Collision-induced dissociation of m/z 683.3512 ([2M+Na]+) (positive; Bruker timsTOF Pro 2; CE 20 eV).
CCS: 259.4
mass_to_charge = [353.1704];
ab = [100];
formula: C16H22N6O2
